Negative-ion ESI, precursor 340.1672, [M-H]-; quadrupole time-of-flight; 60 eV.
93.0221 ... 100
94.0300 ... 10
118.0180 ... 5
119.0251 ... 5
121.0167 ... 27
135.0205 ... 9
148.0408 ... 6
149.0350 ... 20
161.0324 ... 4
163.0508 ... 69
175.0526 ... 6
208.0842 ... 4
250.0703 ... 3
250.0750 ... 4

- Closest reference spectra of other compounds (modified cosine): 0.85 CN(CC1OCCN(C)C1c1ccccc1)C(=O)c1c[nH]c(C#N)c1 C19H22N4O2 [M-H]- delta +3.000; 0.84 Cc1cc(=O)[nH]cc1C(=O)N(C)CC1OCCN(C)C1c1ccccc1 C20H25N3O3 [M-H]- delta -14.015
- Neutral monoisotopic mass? 341.1739
- Candidate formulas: C19H23N3O3 (+1.6 ppm), C18H28ClNO3 (-3.8 ppm), C13H28ClN3O5 (+8.0 ppm), C12H28N3O6P (+8.5 ppm), C16H24F5NO (-9.8 ppm); 42 CHNOPSFCl formulas within 10 ppm
- Candidate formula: C19H23N3O3
- Assign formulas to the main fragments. 163.0508 C8H7N2O2-; 121.0167 C6H3NO2-; 93.0221 C5H3NO-
- Ring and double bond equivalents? 10
- Resolved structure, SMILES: CN(CC1OCCN(C)C1c1ccccc1)C(=O)c1ccc(O)nc1
